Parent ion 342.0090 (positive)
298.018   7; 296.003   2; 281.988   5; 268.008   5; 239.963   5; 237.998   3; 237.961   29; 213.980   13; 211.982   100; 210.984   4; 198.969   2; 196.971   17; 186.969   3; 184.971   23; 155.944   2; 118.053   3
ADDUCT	[M+H]+
NEUTRAL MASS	341.0011
FORMULA	C12H12BrN3O4
FRAGMENTS	237.961 C8H5BrN3O+; 211.982 C7H7BrN3+; 196.971 C7H6BrN2+
GROUPS	carboxylic acid, amide, methoxy, pyridine, imidazole, aryl bromide
SMILES	COC(C)(C(=O)O)C(=O)Nc1cnc2cc(Br)ccn12
INSTRUMENT	Bruker timsTOF Pro 2
COLLISION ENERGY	40 eV
CCS	168.6
